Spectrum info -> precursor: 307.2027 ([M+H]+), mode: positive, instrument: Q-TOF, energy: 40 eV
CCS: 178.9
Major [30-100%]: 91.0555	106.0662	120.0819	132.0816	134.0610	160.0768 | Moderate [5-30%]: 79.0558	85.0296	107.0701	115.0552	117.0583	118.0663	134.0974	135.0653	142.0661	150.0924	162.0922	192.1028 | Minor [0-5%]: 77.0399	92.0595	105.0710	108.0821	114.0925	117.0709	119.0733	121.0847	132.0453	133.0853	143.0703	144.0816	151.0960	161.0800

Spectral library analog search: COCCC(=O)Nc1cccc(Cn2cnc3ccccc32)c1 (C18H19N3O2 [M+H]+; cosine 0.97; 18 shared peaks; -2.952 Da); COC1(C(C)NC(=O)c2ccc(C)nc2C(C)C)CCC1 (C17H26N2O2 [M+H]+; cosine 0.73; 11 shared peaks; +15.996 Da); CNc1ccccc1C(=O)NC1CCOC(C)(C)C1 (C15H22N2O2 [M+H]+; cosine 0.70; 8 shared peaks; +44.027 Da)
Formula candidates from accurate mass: C17H26N2O3 (+3.5 ppm), C15H28F2N2S (+4.2 ppm), C12H24F2N6O (-8.3 ppm); 15 CHNOPSFCl formulas within 10 ppm
So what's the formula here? C17H26N2O3
Marker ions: 91.0555 = benzyl/tropylium
Propose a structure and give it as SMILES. COCCC(=O)Nc1cccc(CN2CC(C)OC(C)C2)c1
Name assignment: N-{3-[(2,6-dimethylmorpholin-4-yl)methyl]phenyl}-3-methoxypropanamide
